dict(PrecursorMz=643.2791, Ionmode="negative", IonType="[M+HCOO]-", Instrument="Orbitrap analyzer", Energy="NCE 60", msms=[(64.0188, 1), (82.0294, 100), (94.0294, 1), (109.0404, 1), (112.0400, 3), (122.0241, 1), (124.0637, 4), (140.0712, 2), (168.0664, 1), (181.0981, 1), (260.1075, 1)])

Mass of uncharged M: 598.2803. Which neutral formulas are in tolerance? C31H39FN4O7 (+1.0 ppm), C21H37F3N10O7 (+1.7 ppm), C31H42N4O6S (-2.7 ppm), C36H42ClF3O2 (-2.8 ppm), C24H48ClN6O5PS (-4.0 ppm); 256 CHNOPSFCl formulas within 5 ppm. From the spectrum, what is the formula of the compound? C31H39FN4O7. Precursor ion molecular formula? C32H40FN4O9-. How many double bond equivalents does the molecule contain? 14. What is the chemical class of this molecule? Carboxylic acid derivatives. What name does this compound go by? Rupintrivir. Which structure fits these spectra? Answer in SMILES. CCOC(=O)C=CC(CC1CCNC1=O)NC(=O)C(CC(=O)C(NC(=O)c1cc(C)on1)C(C)C)Cc1ccc(F)cc1.
